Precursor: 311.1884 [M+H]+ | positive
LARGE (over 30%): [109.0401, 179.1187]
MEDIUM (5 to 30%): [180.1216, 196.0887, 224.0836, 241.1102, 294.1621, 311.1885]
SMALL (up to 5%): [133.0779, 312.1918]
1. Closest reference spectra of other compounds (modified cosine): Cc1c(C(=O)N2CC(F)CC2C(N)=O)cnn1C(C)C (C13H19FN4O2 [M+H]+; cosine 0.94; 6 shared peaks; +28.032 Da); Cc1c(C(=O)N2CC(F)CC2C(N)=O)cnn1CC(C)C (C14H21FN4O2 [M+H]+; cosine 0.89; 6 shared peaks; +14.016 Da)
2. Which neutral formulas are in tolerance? C8H23FN10S (-0.2 ppm), C14H30O5S (-0.9 ppm), C15H23FN4O2 (+2.0 ppm), C14H27FO6 (+6.3 ppm), C13H22F4N4 (+9.9 ppm); 22 CHNOPSFCl formulas within 10 ppm
3. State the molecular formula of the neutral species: C15H23FN4O2
4. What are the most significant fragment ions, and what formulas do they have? 224.0836 C10H11FN3O2+; 196.0887 C9H11FN3O+; 109.0401 C5H5N2O+
5. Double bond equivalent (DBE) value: 6
6. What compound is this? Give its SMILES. FC1CC(C(N)=O)N(C(=O)c2cnn(C(CC)CC)c2C)C1
7. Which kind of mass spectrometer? Bruker timsTOF Pro 2
8. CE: 20 eV
9. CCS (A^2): 174.0
